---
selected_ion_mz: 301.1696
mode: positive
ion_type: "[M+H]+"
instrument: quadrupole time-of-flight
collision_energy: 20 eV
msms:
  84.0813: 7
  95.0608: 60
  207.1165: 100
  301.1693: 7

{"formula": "C13H24N4O2S", "smiles": "CCCS(=O)(=O)NC1CCN(Cc2c[nH]nc2C)CC1"}
